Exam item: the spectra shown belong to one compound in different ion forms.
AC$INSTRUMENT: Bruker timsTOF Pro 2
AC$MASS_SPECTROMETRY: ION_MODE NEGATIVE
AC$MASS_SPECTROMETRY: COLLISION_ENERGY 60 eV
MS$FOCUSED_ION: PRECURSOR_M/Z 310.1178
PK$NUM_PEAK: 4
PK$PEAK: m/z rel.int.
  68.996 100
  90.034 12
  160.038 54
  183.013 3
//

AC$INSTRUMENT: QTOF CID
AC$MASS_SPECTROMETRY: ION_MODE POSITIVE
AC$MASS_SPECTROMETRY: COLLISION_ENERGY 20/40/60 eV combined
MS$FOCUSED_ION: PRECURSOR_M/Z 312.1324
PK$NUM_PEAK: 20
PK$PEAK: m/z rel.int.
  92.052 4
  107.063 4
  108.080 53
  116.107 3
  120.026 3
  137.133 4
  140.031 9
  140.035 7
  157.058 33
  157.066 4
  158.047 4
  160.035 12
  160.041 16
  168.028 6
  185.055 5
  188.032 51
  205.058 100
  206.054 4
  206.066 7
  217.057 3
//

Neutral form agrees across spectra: 311.1251 from 310.1178 as [M-H]-; 311.1251 from 312.1324 as [M+H]+.
{"formula": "C15H16F3N3O", "fragments": "from the [M+H]+ precursor, 205.058 C8H8F3N2O+; 188.032 C8H5F3NO+; 160.035 C7H5F3N+; 157.058 C7H7F2N2+; 108.080 C7H10N+", "smiles": "Cc1ccc(CNC(=O)c2ccc(C(F)(F)F)nc2C)n1C", "name": "N-[(1,5-dimethyl-1H-pyrrol-2-yl)methyl]-2-methyl-6-(trifluoromethyl)pyridine-3-carboxamide"}
